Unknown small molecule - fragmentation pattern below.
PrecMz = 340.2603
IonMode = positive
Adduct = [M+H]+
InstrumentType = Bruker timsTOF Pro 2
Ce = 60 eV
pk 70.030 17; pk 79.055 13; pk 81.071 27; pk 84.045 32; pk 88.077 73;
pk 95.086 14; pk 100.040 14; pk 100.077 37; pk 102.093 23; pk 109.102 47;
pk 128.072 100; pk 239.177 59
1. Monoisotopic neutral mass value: 339.2522
2. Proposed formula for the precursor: C18H34N3O3+
3. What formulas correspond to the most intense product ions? 239.177 C13H23N2O2+; 128.072 C6H10NO2+; 109.102 C8H13+; 100.077 C5H10NO+; 88.077 C4H10NO+
4. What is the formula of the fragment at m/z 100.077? C5H10NO+
5. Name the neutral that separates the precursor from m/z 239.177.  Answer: C5H11NO
6. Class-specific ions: 100.077 = methylene-morpholinium
7. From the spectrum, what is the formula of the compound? C18H33N3O3
8. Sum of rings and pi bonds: 4
9. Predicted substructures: tertiary amine; urea; morpholine
10. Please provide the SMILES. O=C(NCC1(CN2CCOCC2)CCCCC1)N1CCCOCC1
